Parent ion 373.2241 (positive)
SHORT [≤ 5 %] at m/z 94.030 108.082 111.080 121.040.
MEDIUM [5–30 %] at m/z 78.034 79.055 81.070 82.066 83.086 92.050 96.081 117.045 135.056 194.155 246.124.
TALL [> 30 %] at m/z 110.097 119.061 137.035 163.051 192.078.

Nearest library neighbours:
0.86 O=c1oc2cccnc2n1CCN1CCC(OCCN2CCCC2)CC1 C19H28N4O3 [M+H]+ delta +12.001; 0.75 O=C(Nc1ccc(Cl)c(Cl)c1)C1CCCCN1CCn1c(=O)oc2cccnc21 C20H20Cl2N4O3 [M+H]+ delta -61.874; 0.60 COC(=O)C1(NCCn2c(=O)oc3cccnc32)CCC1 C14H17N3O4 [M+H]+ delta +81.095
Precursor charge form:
[M+H]+
Neutral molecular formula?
C20H28N4O3
Which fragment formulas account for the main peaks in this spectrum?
192.078 C9H10N3O2+, 163.051 C8H7N2O2+, 137.035 C6H5N2O2+, 119.061 C7H7N2+, 110.097 C7H12N+
Compound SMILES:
O=C(CC1CCCC1)NC1CCN(CCn2c(=O)oc3cccnc32)CC1
MS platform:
Bruker timsTOF Pro 2
Energy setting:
60 eV
Collision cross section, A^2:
185.0
